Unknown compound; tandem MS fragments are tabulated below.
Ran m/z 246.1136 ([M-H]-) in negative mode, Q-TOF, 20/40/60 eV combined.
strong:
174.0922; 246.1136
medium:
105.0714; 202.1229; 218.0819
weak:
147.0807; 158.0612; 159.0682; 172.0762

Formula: C14H17NO3
Smiles: Cc1cccc(C(=O)NC2(C(=O)O)CCC2)c1C
Name: 1-(2,3-dimethylbenzamido)cyclobutane-1-carboxylic acid
